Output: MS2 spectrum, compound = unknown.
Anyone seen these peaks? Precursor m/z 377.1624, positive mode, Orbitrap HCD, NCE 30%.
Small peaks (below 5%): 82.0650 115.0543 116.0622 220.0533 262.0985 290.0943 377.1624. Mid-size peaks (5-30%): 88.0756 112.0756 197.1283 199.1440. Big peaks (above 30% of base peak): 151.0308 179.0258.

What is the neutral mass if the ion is [M+H-H2O]+? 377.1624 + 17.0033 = 394.1657 Da.
My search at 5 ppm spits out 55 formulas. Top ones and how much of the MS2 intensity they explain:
C19H27N2O5P -0.2 ppm, 99%
C20H27ClN2O4 -0.6 ppm, 98%
C12H27N8O3PS -1.9 ppm, 99%
C14H28ClN6O3P +2.0 ppm, 99%
C13H24ClFN8O3 +3.3 ppm, 99%
Coverage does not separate C20H27ClN2O4 from C19H27N2O5P; the formula is C20H27ClN2O4 (-0.6 ppm, RDBE 8).
Can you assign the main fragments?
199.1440 C10H19N2O2+, loss of C10H7ClO
197.1283 C10H17N2O2+, loss of C10H9ClO
179.0258 C10H8ClO+, loss of C10H18N2O2
151.0308 C9H8Cl+, loss of C11H18N2O3
116.0622 C9H8+, loss of C11H18ClN2O3
112.0756 C6H10NO+, loss of C14H16ClNO2
88.0756 C4H10NO+, loss of C16H16ClNO2
Interpreted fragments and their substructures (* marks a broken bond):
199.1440 *N1CCC(C(=O)N2CCOCC2)CC1
197.1283 *N1CCC(C(=O)N2CCOCC2)CC1
179.0258 *C(=O)C(*)(CC)c1cccc(Cl)c1
151.0308 *C(*)(CC)c1cccc(Cl)c1
Everything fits CCC(O)(C(=O)N1CCC(C(=O)N2CCOCC2)CC1)c1cccc(Cl)c1, a C20H27ClN2O4 molecule.
